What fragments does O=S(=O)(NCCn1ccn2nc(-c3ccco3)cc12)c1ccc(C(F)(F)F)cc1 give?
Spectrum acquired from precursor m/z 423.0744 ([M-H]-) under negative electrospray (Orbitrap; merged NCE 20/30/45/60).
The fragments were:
LOW ABUNDANCE, up to 5%: 117.045 / 92.013 / 65.014. LESS ABUNDANT, 5 to 30%: 142.040 / 97.040 / 144.056. ABUNDANT, over 30%: 172.051 / 423.074.
